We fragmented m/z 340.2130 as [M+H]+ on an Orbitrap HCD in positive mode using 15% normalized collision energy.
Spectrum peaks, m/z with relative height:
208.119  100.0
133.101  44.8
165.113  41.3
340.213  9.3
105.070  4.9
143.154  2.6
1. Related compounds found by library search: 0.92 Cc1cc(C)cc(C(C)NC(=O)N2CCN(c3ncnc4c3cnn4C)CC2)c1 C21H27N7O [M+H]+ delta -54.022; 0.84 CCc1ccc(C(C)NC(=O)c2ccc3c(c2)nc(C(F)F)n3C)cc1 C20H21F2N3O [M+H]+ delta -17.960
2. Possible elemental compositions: C15H30FNO6 (0.0 ppm), C19H25N5O (-0.6 ppm), C18H29NO5 (+3.4 ppm), C16H26FN5O2 (-3.9 ppm); 10 CHNOPSFCl formulas within 5 ppm
3. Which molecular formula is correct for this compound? C19H25N5O
4. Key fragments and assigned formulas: 208.119 C9H14N5O+, 165.113 C8H13N4+, 133.101 C10H13+, 105.070 C8H9+
5. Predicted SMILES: c1ccc(N2CCN(C(=O)NC(CC)c3ccc(C)cc3)CC2)nn1
